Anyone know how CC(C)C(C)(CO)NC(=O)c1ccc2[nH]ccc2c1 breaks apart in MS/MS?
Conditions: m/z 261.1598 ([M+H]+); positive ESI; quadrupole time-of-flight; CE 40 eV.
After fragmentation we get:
large: 116.050 [C8H6N+]; 118.066 [C8H8N+]; 144.045 [C9H6NO+] | medium: 91.055 | small: 89.040
CCS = 162.6
